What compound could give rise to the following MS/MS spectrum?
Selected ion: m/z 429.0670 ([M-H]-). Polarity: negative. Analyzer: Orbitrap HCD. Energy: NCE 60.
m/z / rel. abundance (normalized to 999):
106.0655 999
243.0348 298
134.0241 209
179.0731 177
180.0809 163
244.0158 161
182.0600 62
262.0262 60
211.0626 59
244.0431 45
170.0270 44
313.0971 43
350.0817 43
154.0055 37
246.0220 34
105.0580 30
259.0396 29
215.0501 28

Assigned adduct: [M-H]-. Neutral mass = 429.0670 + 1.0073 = 430.0743 Da.
formula_candidates=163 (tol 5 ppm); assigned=C21H19ClN2O4S; error=-2.6 ppm; rdbe=13
Formulas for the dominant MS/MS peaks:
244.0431 C13H10NO2S-, loss of C8H8ClNO2
244.0158 C13H7ClNO2-, loss of C8H11NO2S
180.0809 C13H10N-, loss of C8H8ClNO4S
170.0270 C7H8NO2S-, loss of C14H10ClNO2
154.0055 C7H5ClNO-, loss of C14H13NO3S
134.0241 C7H4NO2-, loss of C14H14ClNO2S
106.0655 C7H8N-, loss of C14H10ClNO4S
Note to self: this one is O=C(Nc1ccc(OC)cc1)c1ccc(Cl)c(S(=O)(=O)Nc2cccc(C)c2)c1, C21H19ClN2O4S.
